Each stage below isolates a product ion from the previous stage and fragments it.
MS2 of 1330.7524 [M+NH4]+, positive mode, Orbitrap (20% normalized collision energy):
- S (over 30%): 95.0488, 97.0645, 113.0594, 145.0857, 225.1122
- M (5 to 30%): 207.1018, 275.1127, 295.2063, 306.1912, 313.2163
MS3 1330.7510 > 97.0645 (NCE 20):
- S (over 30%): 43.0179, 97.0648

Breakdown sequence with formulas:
C67H112NO25+ -(C61H103NO24)-> C6H9O+
Predicted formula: C67H108O25
Superclass/class: Lipids and lipid-like molecules > Steroids and steroid derivatives > Steroidal glycosides
Structure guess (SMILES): C12(C)CCC(OC3CC(OC)C(OC4CC(OC)C(OC5CC(OC)C(OC6CC(OC)C(OC7CC(OC)C(OC8OC(CO)C(O)C(O)C8O)C(C)O7)C(C)O6)C(C)O5)C(C)O4)C(C)O3)CC1=CCC1C2CC(OC(=O)C(C)=CC)C2(C)C(C(C)=O)CCC12O
